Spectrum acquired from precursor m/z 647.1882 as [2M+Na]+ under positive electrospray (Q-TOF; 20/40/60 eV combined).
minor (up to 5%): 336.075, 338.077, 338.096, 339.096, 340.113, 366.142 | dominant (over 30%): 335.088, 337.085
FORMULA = C13H17ClN4O3
FRAGMENTS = 335.088 C13H17ClN4NaO3+
SMILES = O=C(c1nc(N2CCOCC2)ncc1Cl)N1CCOCC1
NAME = 4-[5-chloro-4-(morpholine-4-carbonyl)pyrimidin-2-yl]morpholine
